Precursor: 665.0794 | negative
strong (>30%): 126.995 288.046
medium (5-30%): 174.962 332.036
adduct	[2M-H]-
formula	C13H16ClNO5S
groups	carboxylic acid, alcohol, sulfonamide, benzene ring, piperidine, aryl chloride
smiles	CC1CCC(O)CN1S(=O)(=O)c1ccc(C(=O)O)c(Cl)c1
instrument	Bruker timsTOF Pro 2
collision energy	40 eV
ccs	246.5
